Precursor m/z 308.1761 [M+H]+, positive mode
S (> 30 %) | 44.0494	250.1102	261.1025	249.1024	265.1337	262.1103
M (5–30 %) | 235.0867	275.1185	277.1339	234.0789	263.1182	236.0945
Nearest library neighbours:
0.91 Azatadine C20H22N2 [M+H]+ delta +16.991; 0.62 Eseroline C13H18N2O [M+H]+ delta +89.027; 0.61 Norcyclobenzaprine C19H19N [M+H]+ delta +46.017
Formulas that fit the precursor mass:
C19H21N3O (+1.2 ppm), C11H22F5N3O (+1.7 ppm), C9H19F2N9O (+2.5 ppm), C9H22FN9S (-4.8 ppm), C18H26ClNO (-4.8 ppm); 9 CHNOPSFCl formulas within 5 ppm
Which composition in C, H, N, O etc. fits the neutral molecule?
C19H21N3O
Name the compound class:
Benzazepines
Which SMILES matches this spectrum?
c1ccc2c(c1)C(=C1CCN(C)CC1)c1ncc(C=O)n1CC2
Can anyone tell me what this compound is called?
Alcaftadine
Instrument:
Orbitrap ID-X
Collision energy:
NCE 60%
